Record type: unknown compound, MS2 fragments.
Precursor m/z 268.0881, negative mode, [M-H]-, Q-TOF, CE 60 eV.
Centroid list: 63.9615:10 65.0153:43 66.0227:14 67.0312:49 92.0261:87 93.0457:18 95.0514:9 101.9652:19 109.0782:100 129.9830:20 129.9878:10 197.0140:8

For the [M-H]- case the neutral comes to 268.0881 + 1.0073 = 269.0954 Da.
Candidates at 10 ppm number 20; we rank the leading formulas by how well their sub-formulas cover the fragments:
C10H15N5O2S +2.7 ppm, 100%
C7H16FN5O3S -1.5 ppm, 98%
C7H13F2N5O4 +6.7 ppm, 93%
C12H16ClN3O2 +8.4 ppm, 90%
Taking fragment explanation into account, C10H15N5O2S ranks highest (+2.7 ppm; RDBE 6).
Formulas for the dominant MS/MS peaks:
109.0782 C6H9N2-, loss of C4H5N3O2S
93.0457 C5H5N2-, loss of C5H9N3O2S
67.0312 C3H3N2-, loss of C7H11N3O2S
66.0227 C3H2N2-, loss of C7H12N3O2S
65.0153 C3HN2-, loss of C7H13N3O2S
Formula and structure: C10H15N5O2S; CC(C)n1cc(S(=O)(=O)Nc2ccnn2C)cn1
